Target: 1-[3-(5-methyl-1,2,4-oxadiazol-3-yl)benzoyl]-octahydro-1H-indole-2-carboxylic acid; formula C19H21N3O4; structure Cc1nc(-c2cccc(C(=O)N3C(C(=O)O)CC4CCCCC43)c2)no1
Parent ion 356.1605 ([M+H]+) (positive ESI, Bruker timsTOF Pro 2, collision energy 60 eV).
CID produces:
79.055:2[C6H7+] 81.070:6[C6H9+] 90.034:53[C6H4N+] 104.050:6[C7H6N+] 117.045:100[C7H5N2+] 118.030:3[C7H4NO+] 124.112:8[C8H14N+] 131.062:5[C8H7N2+] 144.033:5[C8H4N2O+] 146.025:4[C8H4NO2+] 159.056:27[C9H7N2O+] 187.052:63[C10H7N2O2+]
CCS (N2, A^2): 185.9
